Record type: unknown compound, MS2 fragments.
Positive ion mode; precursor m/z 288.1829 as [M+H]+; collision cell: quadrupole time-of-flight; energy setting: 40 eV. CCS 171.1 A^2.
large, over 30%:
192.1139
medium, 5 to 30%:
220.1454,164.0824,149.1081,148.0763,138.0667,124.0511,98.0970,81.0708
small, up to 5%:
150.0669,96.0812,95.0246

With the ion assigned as [M+H]+, the free molecule has mass 288.1829 - 1.0073 = 287.1756.
10 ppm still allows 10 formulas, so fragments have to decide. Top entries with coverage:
C12H22FN5O2 -0.5 ppm, 38%
C13H26N3O2P -2.2 ppm, 38%
C15H21N5O +3.5 ppm, 98%
C12H25N5OS -8.2 ppm, 38%
Of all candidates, C15H21N5O explains the product ions best (+3.5 ppm, RDBE 8).
Consistent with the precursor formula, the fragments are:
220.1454 C12H18N3O+, loss of C3H4N2
192.1139 C10H14N3O+, loss of C5H8N2
164.0824 C8H10N3O+, loss of C7H12N2
150.0669 C7H8N3O+, loss of C8H14N2
149.1081 C9H13N2+, loss of C6H9N3O
138.0667 C6H8N3O+, loss of C9H14N2
124.0511 C5H6N3O+, loss of C10H16N2
98.0970 C6H12N+, loss of C9H10N4O
81.0708 C6H9+, loss of C9H13N5O
Pieces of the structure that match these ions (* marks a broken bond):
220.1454 *CC1CCN(c2cc(OCC)ncn2)CC1
149.1081 *CCC(CC*)Cn1cccn1
138.0667 *N(*)c1cc(OCC)ncn1
98.0970 *CC1CCN(*)CC1
Structure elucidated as CCOc1cc(N2CCC(Cn3cccn3)CC2)ncn1; its formula is C15H21N5O.
